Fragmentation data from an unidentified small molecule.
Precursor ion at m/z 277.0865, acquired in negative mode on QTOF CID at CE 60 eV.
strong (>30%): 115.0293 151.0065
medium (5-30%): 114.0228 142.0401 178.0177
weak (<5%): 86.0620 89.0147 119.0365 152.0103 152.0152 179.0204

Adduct [M-H]- -> M = 277.0865 + 1.0073 = 278.0938 Da
Candidates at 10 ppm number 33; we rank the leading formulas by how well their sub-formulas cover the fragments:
C11H11FN6O2 +3.7 ppm, 99%
C12H15N4O2P +1.8 ppm, 98%
C11H14N6OS -4.3 ppm, 98%
C14H10N6O +7.8 ppm, 98%
C13H15ClN4O +1.2 ppm, 97%
Tied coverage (C13H15ClN4O / C11H11FN6O2). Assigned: C13H15ClN4O | +1.2 ppm | RDBE 8
Which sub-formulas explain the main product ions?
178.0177 C8H5ClN3-, loss of C5H9NO
142.0401 C8H4N3-, loss of C5H10ClNO
These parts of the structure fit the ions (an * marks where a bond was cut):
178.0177 *Nc1cnc2cc(Cl)ccc2n1
142.0401 *Nc1cnc2cc(*)ccc2n1
Taken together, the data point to CN(C)C(=O)CCNc1cnc2cc(Cl)ccc2n1 (C13H15ClN4O).
